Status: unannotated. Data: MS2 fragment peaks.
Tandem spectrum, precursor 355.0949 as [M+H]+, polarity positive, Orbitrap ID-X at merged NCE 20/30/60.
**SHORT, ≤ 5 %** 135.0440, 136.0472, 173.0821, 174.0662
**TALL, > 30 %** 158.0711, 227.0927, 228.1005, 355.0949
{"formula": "C18H15ClN4O2", "smiles": "CC(Oc1cccc(Cl)c1)c1nc(-c2ccc3ncn(C)c3c2)no1", "name": "6-{5-[1-(3-CHLOROPHENOXY)ETHYL]-1,2,4-OXADIAZOL-3-YL}-1-METHYL-1H-1,3-BENZODIAZOLE"}
